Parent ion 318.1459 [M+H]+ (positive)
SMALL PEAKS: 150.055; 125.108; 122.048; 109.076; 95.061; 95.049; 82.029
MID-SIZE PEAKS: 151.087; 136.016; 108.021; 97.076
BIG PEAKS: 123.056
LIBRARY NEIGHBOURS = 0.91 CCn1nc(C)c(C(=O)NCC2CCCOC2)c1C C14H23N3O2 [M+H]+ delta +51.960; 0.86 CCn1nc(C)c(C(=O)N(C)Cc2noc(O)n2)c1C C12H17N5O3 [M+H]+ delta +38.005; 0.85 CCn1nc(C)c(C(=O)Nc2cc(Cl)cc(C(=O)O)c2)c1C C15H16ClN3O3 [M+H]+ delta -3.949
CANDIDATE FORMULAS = C16H25ClFNS (+1.9 ppm), C16H19N3O4 (+3.4 ppm), C12H23F3NO3P (+5.9 ppm), C16H20ClN5 (-6.6 ppm), C9H16FN9O3 (+8.2 ppm); 41 CHNOPSFCl formulas within 10 ppm
FORMULA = C16H19N3O4
FRAGMENTS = 151.087 C8H11N2O+; 150.055 C8H8NO2+; 123.056 C6H7N2O+; 97.076 C5H9N2+; 95.049 C6H7O+
SMILES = CCn1nc(C)c(C(=O)Nc2ccc(C(=O)O)c(OC)c2)c1C
INSTRUMENT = Bruker timsTOF Pro 2
COLLISION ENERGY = 60 eV
CCS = 181.6
